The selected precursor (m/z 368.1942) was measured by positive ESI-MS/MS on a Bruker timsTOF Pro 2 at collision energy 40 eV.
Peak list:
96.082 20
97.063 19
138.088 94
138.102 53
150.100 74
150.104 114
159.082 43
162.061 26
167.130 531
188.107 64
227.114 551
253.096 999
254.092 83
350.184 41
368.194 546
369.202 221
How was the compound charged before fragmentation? [M+Na]+
So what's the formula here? C19H27N3O3
Enter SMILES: C(=O)(NCc1ccc(N2CCCCC2=O)cc1)NC1CCCCC1O
